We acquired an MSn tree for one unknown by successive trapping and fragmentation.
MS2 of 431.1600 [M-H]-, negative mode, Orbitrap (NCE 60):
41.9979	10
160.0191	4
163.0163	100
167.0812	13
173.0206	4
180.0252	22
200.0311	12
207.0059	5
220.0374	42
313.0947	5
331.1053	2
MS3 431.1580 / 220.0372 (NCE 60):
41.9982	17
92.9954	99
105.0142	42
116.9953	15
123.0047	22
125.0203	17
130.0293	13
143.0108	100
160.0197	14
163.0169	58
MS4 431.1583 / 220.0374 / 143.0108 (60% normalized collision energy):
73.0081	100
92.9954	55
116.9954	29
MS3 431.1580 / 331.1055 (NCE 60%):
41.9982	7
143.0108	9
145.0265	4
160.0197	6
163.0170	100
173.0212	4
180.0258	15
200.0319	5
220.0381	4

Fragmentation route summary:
C20H23F4N2O4-, minus C8H18FNO4 gives C12H5F3N-, minus C5H3N gives C7H2F3-
Give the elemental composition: C20H24F4N2O4
What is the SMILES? CC(C)(C)OC(=O)N1CCC(C(=O)NCC(=O)c2ccc(F)c(C(F)(F)F)c2)CC1
